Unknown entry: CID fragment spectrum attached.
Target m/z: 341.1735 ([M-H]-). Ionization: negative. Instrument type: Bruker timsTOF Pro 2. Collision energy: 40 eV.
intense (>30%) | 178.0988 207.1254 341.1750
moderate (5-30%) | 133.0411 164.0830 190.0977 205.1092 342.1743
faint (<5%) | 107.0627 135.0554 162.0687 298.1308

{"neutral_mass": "342.1804", "precursor_ion": "C17H21N6O2-", "fragments": "207.1254 C10H15N4O-; 205.1092 C10H13N4O-; 190.0977 C10H12N3O-; 178.0988 C9H12N3O-; 164.0830 C8H10N3O-; 133.0411 C7H5N2O-", "formula": "C17H22N6O2", "rdbe": "10", "groups": "amide; phenol; aniline nitrogen; pyrrolidine; pyrazole; pyrimidine", "smiles": "CN(C)c1nc(O)cc(C2CCN(C(=O)c3cnn(C4CC4)c3)C2)n1"}
